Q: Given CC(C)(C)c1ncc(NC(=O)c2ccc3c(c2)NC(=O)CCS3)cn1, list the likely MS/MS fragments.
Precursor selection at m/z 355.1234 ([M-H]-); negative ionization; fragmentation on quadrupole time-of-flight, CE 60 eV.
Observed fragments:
```text
94.9962,351
106.9952,182
120.9995,395
122.0076,482
136.0224,170
150.0015,999
150.1047,204
160.0515,184
178.0338,651
268.0558,179
311.0610,311
339.0936,599
```
